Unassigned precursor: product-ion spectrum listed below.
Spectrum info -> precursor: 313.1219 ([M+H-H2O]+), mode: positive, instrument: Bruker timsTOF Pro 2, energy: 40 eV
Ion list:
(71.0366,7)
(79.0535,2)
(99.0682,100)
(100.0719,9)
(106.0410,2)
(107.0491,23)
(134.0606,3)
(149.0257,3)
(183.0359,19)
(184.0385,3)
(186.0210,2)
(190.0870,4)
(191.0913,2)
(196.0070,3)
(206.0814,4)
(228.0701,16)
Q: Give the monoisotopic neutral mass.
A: 330.1249
Q: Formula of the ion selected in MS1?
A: C14H21N2O4S+
Q: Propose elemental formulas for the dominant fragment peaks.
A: 183.0359 C8H9NO2S+, 107.0491 C7H7O+, 99.0682 C5H9NO+
Q: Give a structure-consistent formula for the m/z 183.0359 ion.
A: C8H9NO2S+
Q: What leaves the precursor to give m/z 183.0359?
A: C6H12NO2
Q: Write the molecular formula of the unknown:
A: C14H22N2O5S
Q: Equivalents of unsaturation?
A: 5
Q: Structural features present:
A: amide, alcohol, sulfonamide, benzene ring
Q: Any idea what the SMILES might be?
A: CC(C)NS(=O)(=O)c1ccc(OCC(=O)NCCCO)cc1
Q: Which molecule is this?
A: N-(3-hydroxypropyl)-2-{4-[(propan-2-yl)sulfamoyl]phenoxy}acetamide
